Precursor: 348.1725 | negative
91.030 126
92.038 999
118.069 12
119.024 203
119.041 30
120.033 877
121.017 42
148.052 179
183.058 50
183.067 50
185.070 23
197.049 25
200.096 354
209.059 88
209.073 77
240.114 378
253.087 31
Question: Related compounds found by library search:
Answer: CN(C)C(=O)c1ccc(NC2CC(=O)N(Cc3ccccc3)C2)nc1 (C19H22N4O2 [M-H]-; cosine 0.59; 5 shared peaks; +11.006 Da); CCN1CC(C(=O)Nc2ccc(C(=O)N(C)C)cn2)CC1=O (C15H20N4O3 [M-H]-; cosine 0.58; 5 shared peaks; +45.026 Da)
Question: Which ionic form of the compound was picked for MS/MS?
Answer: [M-H]-
Question: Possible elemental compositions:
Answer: C9H26F2N7O3P (-1.4 ppm), C12H25FN7O2P (+1.8 ppm), C21H23N3O2 (+2.1 ppm), C11H24FN9OS (-3.1 ppm), C26H23N (-9.4 ppm); 39 CHNOPSFCl formulas within 10 ppm
Question: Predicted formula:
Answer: C21H23N3O2
Question: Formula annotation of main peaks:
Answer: 240.114 C14H14N3O-, 120.033 C6H4N2O-, 92.038 C5H4N2-
Question: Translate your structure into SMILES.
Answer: c1cccc(CN(C)C(=O)c2ccc(NC(=O)C3(C)C=CCC3)nc2)c1
Question: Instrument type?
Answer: Bruker timsTOF Pro 2
Question: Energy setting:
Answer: 60 eV
Question: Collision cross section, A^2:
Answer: 197.6
